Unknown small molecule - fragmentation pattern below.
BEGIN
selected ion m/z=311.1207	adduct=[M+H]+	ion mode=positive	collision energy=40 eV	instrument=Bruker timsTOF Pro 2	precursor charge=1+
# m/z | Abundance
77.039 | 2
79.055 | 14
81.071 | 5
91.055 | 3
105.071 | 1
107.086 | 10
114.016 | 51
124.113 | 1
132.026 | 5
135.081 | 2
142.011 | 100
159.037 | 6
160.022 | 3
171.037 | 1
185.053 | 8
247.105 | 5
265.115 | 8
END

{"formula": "C15H16F2N2O3", "smiles": "O=C(O)C1CC2CCCCC2N1C(=O)c1ncc(F)cc1F"}
